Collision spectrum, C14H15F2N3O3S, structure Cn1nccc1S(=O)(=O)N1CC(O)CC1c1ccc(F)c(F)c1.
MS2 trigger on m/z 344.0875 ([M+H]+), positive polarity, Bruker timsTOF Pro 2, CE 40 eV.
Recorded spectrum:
productMz=81.0461 | I=0.27; productMz=82.0538 | I=0.42; productMz=83.0613 | I=0.46; productMz=97.0404 | I=0.21; productMz=127.0371 | I=0.05; productMz=133.0453 | I=0.07; productMz=145.0075 | I=0.93; productMz=147.0225 | I=0.44; productMz=153.0517 | I=0.10; productMz=160.0577 | I=0.05; productMz=164.0426 | I=0.05; productMz=165.0525 | I=0.06; productMz=174.0346 | I=0.07; productMz=180.0632 | I=0.21; productMz=204.0444 | I=1.00; productMz=326.0808 | I=0.06
Ion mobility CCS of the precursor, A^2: 167.5
